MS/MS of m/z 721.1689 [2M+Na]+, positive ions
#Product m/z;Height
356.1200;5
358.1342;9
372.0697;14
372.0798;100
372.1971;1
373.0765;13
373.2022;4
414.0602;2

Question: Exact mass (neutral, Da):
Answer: 349.0896
Question: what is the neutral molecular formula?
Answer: C16H16FN3O3S
Question: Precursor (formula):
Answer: C32H32F2N6NaO6S2+
Question: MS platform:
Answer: Bruker timsTOF Pro 2
Question: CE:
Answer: 20 eV
Question: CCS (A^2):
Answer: 244.8
